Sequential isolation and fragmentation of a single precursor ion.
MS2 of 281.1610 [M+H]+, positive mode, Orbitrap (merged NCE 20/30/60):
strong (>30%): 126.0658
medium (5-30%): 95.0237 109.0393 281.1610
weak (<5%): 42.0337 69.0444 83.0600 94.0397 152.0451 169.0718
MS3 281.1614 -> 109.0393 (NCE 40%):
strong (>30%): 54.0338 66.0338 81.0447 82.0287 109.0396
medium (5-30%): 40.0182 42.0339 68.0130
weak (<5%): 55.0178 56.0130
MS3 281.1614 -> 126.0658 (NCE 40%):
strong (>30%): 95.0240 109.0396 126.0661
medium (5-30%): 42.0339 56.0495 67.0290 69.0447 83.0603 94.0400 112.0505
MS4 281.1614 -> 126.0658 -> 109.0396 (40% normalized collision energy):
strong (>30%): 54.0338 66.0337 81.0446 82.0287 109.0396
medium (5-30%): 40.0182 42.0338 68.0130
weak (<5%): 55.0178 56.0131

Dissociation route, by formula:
C13H21N4O3+ -(C8H16N2O2)-> C5H5N2O+
C13H21N4O3+ -(C8H13NO2)-> C5H8N3O+ -(H3N)-> C5H5N2O+
Based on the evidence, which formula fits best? C13H20N4O3. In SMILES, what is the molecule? COc1nccc(NC(=O)NC2CCOC(C)(C)C2)n1.
